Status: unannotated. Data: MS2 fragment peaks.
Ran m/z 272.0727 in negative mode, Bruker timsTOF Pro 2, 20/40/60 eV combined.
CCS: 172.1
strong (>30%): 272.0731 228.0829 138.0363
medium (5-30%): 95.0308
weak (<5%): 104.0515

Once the [M-H]- adduct is accounted for, M = 272.0727 + 1.0073 = 273.0800 Da.
34 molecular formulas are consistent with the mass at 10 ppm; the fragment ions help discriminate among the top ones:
C15H12FNO3 -0.5 ppm, 100%
C6H14F2N5O3P -0.9 ppm, 100%
C9H13FN5O2P +3.2 ppm, 100%
C12H13F2NO4 -4.7 ppm, 100%
C8H9F2N7O2 +5.1 ppm, 100%
Product-ion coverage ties C15H12FNO3 with C12H13F2NO4; formula assigned as C15H12FNO3 (-0.5 ppm, RDBE 10).
Top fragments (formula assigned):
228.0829 C14H11FNO-, loss of carbon dioxide (CO2)
138.0363 C7H5FNO-, loss of C8H6O2
95.0308 C6H4F-, loss of C9H7NO3
Putative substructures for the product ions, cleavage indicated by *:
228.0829 *c1cccc(CNC(=O)c2cccc(F)c2)c1
138.0363 *NC(=O)c1cccc(F)c1
95.0308 *c1cccc(F)c1
All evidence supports C15H12FNO3 with the connectivity O=C(O)c1cccc(CNC(=O)c2cccc(F)c2)c1.
Isomers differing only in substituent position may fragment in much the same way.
